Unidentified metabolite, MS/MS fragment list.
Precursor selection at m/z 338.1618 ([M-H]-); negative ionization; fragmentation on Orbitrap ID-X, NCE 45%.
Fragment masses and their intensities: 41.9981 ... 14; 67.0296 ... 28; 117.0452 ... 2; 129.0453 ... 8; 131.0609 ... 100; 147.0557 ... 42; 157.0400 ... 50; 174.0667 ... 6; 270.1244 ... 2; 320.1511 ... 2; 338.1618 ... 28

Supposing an [M-H]- ion, M works out to 338.1618 + 1.0073 = 339.1691 Da.
Note: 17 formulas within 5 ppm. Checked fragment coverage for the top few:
C13H22ClN9 +1.2 ppm, 93%
C18H21N5O2 -1.3 ppm, 100%
C15H22FN5O3 -4.7 ppm, 99%
The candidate C18H21N5O2 wins on explained fragment intensity; error -1.3 ppm, RDBE 11.
Interpreting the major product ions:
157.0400 C9H5N2O-, loss of C9H15N3O
147.0557 C8H7N2O-, loss of C10H13N3O
131.0609 C8H7N2-, loss of C10H13N3O2
67.0296 C3H3N2-, loss of C15H17N3O2
41.9981 CNO-, loss of C17H20N4O; cyanate
Rough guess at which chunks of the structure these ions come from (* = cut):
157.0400 *C(=O)Cc1c[nH]c2cccnc12
131.0609 *Cc1c[nH]c2cccnc12
67.0296 *n1cccn1
These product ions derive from c1ccn(CC2CC(O)C(NC(=O)Cc3c[nH]c4cccnc34)C2)n1, molecular formula C18H21N5O2.
